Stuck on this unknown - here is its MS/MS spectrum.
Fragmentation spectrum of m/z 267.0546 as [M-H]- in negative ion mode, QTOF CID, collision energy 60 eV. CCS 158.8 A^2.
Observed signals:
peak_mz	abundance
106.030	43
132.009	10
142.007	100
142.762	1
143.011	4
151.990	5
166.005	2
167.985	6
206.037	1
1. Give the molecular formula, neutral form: C12H13ClN2O3
2. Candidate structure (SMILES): O=C1CCC(C(=O)Nc2cc(Cl)ccc2O)CN1
